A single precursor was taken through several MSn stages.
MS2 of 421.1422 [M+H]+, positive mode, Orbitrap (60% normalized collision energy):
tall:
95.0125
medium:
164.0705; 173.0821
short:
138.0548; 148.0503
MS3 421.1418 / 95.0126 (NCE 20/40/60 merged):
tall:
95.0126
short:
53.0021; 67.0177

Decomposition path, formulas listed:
C21H18FN6O3+, minus C16H15FN6O gives C5H3O2+
What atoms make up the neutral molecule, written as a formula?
C21H17FN6O3
What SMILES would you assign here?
c1ccoc1C(=O)N1CCN(c2ncncc2-c2nc(-c3ccccc3F)no2)CC1
